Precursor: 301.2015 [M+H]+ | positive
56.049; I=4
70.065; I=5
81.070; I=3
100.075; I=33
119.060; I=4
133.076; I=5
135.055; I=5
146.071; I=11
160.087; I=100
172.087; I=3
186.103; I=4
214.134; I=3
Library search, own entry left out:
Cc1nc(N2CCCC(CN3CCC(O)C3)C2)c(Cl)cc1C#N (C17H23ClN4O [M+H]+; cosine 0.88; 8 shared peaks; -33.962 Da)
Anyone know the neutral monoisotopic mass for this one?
300.1950
What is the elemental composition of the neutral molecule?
C17H24N4O
Parent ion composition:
C17H25N4O+
Identify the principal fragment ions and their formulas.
160.087 C9H10N3+; 146.071 C8H8N3+; 100.075 C5H10NO+
Any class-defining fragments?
100.075 = methylene-morpholinium
Connectivity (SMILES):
Cc1nc(N2CCCC(CN3CCOCC3)C2)ccc1C#N
Instrument:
Orbitrap ID-X
Collision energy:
NCE 60
